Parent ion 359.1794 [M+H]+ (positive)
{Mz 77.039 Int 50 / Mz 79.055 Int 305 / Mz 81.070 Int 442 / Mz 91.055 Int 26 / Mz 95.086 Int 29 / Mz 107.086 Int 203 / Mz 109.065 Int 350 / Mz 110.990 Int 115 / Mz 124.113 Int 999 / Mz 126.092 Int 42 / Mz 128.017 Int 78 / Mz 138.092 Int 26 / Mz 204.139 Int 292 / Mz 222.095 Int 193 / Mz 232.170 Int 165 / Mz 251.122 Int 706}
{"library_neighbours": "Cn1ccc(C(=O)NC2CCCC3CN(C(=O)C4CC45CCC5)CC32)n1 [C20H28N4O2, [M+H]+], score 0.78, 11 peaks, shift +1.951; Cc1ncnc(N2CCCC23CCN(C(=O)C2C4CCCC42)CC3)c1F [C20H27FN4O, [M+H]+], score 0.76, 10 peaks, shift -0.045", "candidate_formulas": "C20H23F5 (+0.4 ppm), C20H26N2O2S (+1.7 ppm), C12H22N8O5 (+2.3 ppm), C18H28FO4P (+3.3 ppm), C19H25F3O3 (-9.6 ppm); 69 CHNOPSFCl formulas within 10 ppm", "formula": "C20H26N2O2S", "fragments": "251.122 C13H19N2OS+, 222.095 C12H16NOS+, 204.139 C13H18NO+, 124.113 C8H14N+, 109.065 C7H9O+, 107.086 C8H11+, 81.070 C6H9+, 79.055 C6H7+", "smiles": "O=C(NC1CCC2CCN(C(=O)C3CC34CCC4)C1C2)c1ccsc1", "instrument": "Bruker timsTOF Pro 2", "collision_energy": "40 eV", "ccs": "190.8"}
